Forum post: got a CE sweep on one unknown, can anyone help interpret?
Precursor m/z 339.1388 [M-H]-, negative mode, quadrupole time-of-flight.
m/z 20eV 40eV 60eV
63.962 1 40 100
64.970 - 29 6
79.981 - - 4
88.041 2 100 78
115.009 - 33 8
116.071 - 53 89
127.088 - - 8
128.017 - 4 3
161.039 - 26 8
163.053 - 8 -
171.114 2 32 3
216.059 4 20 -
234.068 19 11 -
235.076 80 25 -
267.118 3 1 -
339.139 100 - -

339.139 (C16H23N2O4S-) dominates at low energy and 63.962 (O2S-) at high energy.
Question: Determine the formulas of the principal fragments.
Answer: 235.076 C8H15N2O4S-; 234.068 C8H14N2O4S-; 171.114 C8H15N2O2-; 161.039 C5H9N2O2S-; 116.071 C5H10NO2-; 88.041 C3H6NO2-; 64.970 HO2S-; 63.962 O2S-
Question: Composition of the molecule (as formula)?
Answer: C16H24N2O4S
Question: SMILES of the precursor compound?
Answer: N(C1CCN(C(=O)COC)CC1)S(=O)(=O)Cc1ccccc1C
Question: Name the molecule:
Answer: N-[1-(2-methoxyacetyl)piperidin-4-yl]-1-(2-methylphenyl)methanesulfonamide
